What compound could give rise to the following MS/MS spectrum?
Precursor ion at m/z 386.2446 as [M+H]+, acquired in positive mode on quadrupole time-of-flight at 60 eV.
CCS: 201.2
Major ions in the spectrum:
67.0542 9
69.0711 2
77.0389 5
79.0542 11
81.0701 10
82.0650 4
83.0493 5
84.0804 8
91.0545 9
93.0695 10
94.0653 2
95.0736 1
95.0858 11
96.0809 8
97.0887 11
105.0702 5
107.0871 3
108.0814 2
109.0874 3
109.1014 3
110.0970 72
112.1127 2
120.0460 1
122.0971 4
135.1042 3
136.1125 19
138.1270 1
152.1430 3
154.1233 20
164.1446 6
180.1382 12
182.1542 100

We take [M+H]+, so the intact neutral weighs 386.2446 - 1.0073 = 385.2373 Da.
Even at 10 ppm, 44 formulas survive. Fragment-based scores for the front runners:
C15H31N9OS +0.2 ppm, 99%
C19H32FN3O4 -0.9 ppm, 99%
C22H31N3O3 +2.0 ppm, 99%
C20H28FN7 -4.4 ppm, 99%
C27H31NO -8.4 ppm, 99%
C22H31N3O3 and C20H28FN7 explain the fragments about equally well. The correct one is C22H31N3O3 (+2.0 ppm, RDBE 9).
With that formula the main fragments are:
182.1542 C11H20NO+, loss of C11H12N2O2
180.1382 C11H18NO+, loss of C11H14N2O2
154.1233 C9H16NO+, loss of C13H16N2O2
136.1125 C9H14N+, loss of C13H18N2O3
110.0970 C7H12N+, loss of C15H20N2O3
97.0887 C6H11N+, loss of C16H21N2O3
95.0858 C7H11+, loss of C15H21N3O3
93.0695 C7H9+, loss of C15H23N3O3
79.0542 C6H7+, loss of C16H25N3O3
Substructures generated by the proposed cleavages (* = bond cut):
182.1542 *CN1CCCC(CC2CCOC2)C1
180.1382 *CN1CCCC(CC2CCOC2)C1
110.0970 *CC1CCCN(C*)C1
79.0542 *c1cccc(*)c1
Hence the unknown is O=C(CN1CCCC(CC2CCOC2)C1)Nc1cccc(C(=O)NC2CC2)c1, corresponding to C22H31N3O3.
